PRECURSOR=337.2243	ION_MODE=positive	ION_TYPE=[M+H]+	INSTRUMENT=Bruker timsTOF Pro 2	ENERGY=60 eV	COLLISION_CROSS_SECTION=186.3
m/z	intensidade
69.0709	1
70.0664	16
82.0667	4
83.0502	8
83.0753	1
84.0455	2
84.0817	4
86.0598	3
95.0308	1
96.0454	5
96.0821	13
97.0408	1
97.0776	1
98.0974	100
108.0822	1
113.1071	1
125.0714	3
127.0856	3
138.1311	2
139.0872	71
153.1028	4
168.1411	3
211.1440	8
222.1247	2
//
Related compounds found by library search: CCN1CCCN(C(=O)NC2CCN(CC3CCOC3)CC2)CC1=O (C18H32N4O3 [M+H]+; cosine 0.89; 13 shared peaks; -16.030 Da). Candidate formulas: C14H29FN4O4 (-0.8 ppm), C17H28N4O3 (+2.6 ppm), C16H33ClN2O3 (-2.8 ppm), C15H30F2N4S (+3.3 ppm), C12H29ClN8O (+5.2 ppm); 18 CHNOPSFCl formulas within 10 ppm. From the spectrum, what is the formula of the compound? C17H28N4O3. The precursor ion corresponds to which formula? C17H29N4O3+. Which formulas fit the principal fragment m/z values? 211.1440 C11H19N2O2+; 139.0872 C7H11N2O+; 98.0974 C6H12N+; 96.0821 C6H10N+; 70.0664 C4H8N+. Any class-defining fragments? 84.0817 = tetrahydropyridinium (piperidine type). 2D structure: CCc1onc(C)c1NC(=O)NC1CCN(CC2CCOC2)CC1.
